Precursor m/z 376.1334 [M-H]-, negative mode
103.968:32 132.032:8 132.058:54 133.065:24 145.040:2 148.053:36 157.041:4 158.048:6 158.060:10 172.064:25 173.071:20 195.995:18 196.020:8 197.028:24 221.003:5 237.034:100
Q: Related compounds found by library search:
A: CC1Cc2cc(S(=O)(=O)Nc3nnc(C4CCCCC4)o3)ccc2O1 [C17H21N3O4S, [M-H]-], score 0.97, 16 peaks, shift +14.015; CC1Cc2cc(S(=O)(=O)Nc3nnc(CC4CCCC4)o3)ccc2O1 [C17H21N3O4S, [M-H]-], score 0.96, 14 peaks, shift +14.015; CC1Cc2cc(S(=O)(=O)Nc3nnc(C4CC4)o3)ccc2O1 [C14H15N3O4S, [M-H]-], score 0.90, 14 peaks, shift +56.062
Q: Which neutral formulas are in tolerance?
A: C17H25ClFNO5 (+0.4 ppm), C18H23N3O4S (-0.7 ppm), C15H24FN3O5S (-3.7 ppm), C11H20F5N7S (-3.8 ppm), C17H28ClNO4S (-5.5 ppm); 98 CHNOPSFCl formulas within 10 ppm
Q: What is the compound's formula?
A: C18H23N3O4S
Q: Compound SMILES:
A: CC1Cc2cc(S(=O)(=O)Nc3nnc(CC4CCCCC4)o3)ccc2O1
Q: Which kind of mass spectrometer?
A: Bruker timsTOF Pro 2
Q: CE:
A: 60 eV
Q: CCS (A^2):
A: 194.3
